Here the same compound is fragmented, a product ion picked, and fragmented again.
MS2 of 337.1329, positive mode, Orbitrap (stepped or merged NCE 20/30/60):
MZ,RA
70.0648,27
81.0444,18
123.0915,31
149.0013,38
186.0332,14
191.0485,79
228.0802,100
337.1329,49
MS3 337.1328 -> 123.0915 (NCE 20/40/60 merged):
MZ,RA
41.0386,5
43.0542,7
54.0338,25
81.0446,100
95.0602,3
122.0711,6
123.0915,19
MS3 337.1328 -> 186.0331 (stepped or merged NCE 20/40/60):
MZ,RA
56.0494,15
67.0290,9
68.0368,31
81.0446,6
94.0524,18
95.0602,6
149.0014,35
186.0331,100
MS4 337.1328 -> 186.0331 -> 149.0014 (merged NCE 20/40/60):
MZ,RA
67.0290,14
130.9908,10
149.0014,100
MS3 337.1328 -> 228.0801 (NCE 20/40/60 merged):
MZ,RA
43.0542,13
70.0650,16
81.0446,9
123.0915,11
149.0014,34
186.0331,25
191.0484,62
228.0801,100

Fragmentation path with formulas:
C15H21N4O3S+ -(C8H10N2O3S)-> C7H11N2+
C15H21N4O3S+ -(C9H13NO)-> C6H8N3O2S+
C15H21N4O3S+ -(C6H7NO)-> C9H14N3O2S+
Which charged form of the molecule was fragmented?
[M+H]+
Formula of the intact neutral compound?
C15H20N4O3S
Best-matching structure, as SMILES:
Cc1cc(OC2CN(S(=O)(=O)c3cn(C(C)C)cn3)C2)ccn1
